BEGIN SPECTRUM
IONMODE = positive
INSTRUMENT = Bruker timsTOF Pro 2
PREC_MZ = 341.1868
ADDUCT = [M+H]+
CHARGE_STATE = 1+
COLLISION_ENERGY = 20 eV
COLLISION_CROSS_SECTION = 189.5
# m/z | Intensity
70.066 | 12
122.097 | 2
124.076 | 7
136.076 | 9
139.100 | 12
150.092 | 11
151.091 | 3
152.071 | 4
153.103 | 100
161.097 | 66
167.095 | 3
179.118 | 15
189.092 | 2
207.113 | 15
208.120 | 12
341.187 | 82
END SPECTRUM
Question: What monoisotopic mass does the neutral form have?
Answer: 340.1787
Question: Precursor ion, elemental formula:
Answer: C20H25N2O3+
Question: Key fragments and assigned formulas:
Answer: 207.113 C11H15N2O2+; 161.097 C11H13O+; 153.103 C8H13N2O+
Question: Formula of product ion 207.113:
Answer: C11H15N2O2+
Question: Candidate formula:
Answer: C20H24N2O3
Question: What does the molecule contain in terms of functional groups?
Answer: amide, benzene ring, pyrrolidine
Question: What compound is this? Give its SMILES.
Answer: Cc1cc(C2CCCN2C(=O)C(C)Oc2ccc3c(c2)CCC3)on1
